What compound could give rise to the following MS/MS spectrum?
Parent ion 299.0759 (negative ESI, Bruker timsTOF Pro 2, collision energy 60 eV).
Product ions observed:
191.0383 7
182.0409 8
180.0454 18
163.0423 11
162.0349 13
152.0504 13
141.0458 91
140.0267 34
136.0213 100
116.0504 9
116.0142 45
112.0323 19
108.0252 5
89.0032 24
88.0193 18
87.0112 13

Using [M-H]-, the arithmetic 299.0759 + 1.0073 gives 300.0832 Da for M.
formula_candidates=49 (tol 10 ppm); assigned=C15H10F2N4O; error=+3.0 ppm; rdbe=12
Fragment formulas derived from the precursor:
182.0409 C12H5FN-, loss of C3H4FN3O
136.0213 C7H3FNO-, loss of C8H6FN3
116.0142 C7H2NO-, loss of C8H7F2N3
108.0252 C6H3FN-, loss of C9H6FN3O
88.0193 C6H2N-, loss of C9H7F2N3O
For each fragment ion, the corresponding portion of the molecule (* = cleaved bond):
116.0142 *NC(=O)c1cccc(*)c1
So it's c1cn(-c2cccc(C(=O)Nc3ccc(F)cc3F)c2)nn1, which fits C15H10F2N4O.
